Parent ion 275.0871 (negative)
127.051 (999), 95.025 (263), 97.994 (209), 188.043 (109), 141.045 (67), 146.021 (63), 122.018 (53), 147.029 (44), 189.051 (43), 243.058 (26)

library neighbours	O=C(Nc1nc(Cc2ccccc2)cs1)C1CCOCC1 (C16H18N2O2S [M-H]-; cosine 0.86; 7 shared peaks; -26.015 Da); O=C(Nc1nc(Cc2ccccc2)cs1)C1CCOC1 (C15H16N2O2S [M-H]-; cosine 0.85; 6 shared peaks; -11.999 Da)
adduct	[M-H]-
formula	C14H16N2O2S
fragments	189.051 C10H9N2S-, 188.043 C10H8N2S-, 97.994 C3H2N2S-
smiles	COCCC(=O)Nc1nc(Cc2ccccc2)cs1
instrument	Bruker timsTOF Pro 2
collision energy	40 eV
ccs	171.2
